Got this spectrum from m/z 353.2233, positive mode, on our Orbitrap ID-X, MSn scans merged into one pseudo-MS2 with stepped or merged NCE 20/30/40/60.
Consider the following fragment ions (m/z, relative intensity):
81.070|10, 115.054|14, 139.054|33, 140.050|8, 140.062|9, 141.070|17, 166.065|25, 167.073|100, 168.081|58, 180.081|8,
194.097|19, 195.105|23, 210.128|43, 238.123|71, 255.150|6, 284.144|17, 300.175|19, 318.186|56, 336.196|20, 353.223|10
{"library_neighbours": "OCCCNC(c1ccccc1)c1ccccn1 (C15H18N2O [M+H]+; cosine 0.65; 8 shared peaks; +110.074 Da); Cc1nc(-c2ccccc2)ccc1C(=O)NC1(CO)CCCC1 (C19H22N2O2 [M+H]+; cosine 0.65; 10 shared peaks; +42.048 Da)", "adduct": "[M+H]+", "formula": "C22H28N2O2", "name": "Grp94 Inhibitor-1", "smiles": "CC(C)c1ccc(-c2ccc(NC3CCC(O)CC3)c(C(N)=O)c2)cc1"}
